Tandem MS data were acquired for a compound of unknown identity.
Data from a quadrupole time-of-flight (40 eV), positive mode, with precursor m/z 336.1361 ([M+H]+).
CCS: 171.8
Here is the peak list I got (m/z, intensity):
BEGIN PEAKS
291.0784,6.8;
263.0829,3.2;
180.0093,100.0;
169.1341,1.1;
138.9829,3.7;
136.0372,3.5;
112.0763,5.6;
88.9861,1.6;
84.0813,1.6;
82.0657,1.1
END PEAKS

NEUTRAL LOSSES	C2H7N (dimethylamine or ethylamine) to 291.0784
FORMULA	C14H20F3N3OS
SMILES	CCNC(=O)C1CCN(Cc2sc(C)nc2C(F)(F)F)CC1
